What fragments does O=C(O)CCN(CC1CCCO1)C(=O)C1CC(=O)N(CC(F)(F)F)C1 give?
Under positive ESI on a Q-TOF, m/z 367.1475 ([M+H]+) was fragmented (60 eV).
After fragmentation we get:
ions = {67.0542: (0.173, "C5H7+"), 68.0489: (0.110, "C4H6N+"), 70.0653: (0.501, "C4H8N+"), 83.0100: (0.148, "C2H2F3+"), 84.0443: (0.090, "C4H6NO+"), 84.0805: (0.111, "C5H10N+"), 85.0645: (0.337, "C5H9O+"), 91.0353: 0.173, 92.0306: (0.201, "C3H4F2N+"), 96.0445: (0.257, "C5H6NO+"), 96.0811: (0.243, "C6H10N+"), 98.0398: 0.178, 110.0215: (1.000, "C3H3F3N+"), 112.0368: (0.377, "C3H5F3N+"), 114.0912: (0.569, "C6H12NO+"), 118.0464: (0.160, "C5H6F2N+"), 126.0534: (0.171, "C4H7F3N+"), 138.0531: (0.714, "C5H7F3N+"), 146.0414: (0.508, "C6H6F2NO+"), 166.0475: (0.521, "C6H7F3NO+")}
CCS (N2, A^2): 178.8
